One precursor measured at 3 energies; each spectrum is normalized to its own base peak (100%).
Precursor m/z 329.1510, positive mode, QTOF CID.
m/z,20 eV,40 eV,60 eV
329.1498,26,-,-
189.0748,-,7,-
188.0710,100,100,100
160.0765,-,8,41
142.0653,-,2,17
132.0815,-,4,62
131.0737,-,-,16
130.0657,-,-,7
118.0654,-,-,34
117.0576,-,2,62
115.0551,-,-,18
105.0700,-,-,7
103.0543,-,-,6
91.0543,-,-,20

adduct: [M+H]+
fragments: 188.0710 C11H10NO2+; 160.0765 C10H10NO+; 142.0653 C10H8N+; 132.0815 C9H10N+; 131.0737 C9H9N+; 118.0654 C8H8N+; 117.0576 C8H7N+; 115.0551 C9H7+
formula: C18H20N2O4
name: 7-(1-methyl-2-oxo-1,2,3,4-tetrahydroquinoline-6-carbonyl)-7-azabicyclo[2.2.1]heptane-2-carboxylic acid
smiles: CN1C(=O)CCc2cc(C(=O)N3C4CCC3C(C(=O)O)C4)ccc21
